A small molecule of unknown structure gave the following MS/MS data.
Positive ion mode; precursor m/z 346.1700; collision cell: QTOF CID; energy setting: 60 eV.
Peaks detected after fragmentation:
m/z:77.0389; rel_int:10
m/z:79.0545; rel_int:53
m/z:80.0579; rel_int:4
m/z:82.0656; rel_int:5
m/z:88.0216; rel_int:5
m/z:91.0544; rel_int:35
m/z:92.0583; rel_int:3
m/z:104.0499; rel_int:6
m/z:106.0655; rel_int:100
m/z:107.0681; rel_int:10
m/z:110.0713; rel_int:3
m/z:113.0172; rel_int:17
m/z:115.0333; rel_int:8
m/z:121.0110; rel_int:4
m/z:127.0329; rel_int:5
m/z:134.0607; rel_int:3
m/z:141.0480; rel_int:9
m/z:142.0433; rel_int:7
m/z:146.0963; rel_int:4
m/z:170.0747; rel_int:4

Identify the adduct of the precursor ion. [M+H]+. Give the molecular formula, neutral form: C17H23N5OS. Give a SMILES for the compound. CCc1nsc(N2CCCN(C(C(N)=O)c3ccccc3)CC2)n1.
